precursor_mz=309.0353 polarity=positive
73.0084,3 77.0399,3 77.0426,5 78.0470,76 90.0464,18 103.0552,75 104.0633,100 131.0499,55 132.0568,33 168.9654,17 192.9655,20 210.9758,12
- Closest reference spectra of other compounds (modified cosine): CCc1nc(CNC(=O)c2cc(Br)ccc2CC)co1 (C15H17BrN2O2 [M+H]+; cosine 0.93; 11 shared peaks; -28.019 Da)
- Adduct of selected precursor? [M+H]+
- Anyone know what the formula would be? C12H13BrN4O
- What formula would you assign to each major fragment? 210.9758 C9H8BrO+; 192.9655 C9H6Br+; 168.9654 C7H6Br+; 131.0499 C9H7O+; 104.0633 C8H8+; 103.0552 C8H7+; 77.0399 C6H5+
- Precursor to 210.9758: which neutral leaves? C3H6N4
- Canonical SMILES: CCc1ccc(Br)cc1C(=O)NCc1c[nH]nn1
- Which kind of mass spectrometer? Bruker timsTOF Pro 2
- CE: 60 eV
- CCS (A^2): 169.1
